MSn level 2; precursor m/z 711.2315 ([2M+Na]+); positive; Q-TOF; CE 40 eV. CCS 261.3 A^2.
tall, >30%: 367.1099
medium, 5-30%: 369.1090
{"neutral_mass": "344.1206", "formula": "C15H21FN2O4S"}
